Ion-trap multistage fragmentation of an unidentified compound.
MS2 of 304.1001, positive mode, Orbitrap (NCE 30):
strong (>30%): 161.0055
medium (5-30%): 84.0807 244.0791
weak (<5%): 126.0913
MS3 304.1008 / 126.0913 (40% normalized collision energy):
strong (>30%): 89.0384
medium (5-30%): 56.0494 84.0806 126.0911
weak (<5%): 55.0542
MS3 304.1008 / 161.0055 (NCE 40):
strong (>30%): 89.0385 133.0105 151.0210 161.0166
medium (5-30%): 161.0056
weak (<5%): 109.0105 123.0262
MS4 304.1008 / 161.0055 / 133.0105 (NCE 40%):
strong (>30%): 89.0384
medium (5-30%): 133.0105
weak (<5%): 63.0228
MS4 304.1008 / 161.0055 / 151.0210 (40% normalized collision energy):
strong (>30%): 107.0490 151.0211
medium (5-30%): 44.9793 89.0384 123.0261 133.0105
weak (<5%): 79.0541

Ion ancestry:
C16H18NO3S+, minus C9H6O2S gives C7H12NO+
C16H18NO3S+, minus C7H13NO2 gives C9H5OS+, minus CO gives C8H5S+
Question: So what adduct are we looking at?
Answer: [M+H]+
Question: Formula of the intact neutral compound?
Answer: C16H17NO3S
Question: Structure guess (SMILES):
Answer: O=C(O)CC1CCCCN1C(=O)c1cccc2ccsc12
